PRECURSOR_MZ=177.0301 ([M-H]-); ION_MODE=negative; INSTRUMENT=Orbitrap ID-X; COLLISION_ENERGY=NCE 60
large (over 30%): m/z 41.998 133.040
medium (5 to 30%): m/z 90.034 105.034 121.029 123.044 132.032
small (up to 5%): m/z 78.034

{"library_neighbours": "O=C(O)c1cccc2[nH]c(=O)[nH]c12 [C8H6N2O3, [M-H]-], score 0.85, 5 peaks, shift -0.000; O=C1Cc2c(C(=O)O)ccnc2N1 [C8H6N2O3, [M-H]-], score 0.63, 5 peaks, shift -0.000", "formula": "C8H6N2O3", "fragments": "133.040 C7H5N2O-, 132.032 C7H4N2O-, 41.998 CNO-", "groups": "carboxylic acid; benzene ring; pyrazole", "smiles": "O=C(O)c1ccc2[nH][nH]c(=O)c2c1"}
